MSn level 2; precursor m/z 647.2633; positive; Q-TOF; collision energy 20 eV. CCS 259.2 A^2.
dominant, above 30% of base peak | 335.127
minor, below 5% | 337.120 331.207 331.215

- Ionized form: [2M+Na]+
- Neutral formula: C12H20N6O2S
